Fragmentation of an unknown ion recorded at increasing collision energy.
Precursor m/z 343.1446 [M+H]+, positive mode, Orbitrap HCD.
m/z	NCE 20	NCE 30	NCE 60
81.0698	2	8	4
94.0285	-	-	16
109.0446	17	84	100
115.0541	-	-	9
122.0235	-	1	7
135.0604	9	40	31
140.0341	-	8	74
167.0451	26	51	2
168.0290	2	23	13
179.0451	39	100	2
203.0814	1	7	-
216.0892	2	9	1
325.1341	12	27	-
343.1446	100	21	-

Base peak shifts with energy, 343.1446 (C19H20FN2O3+) first, then 109.0446 (C7H6F+) at the top of the ramp.
FRAGMENTS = 325.1341 C19H18FN2O2+; 179.0451 C8H7N2O3+; 167.0451 C7H7N2O3+; 135.0604 C9H8F+; 109.0446 C7H6F+; 94.0285 C5H4NO+
FORMULA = C19H19FN2O3
SMILES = c1cc(F)ccc1CC1CCCCN1C(=O)c1cccc(C(=O)O)n1
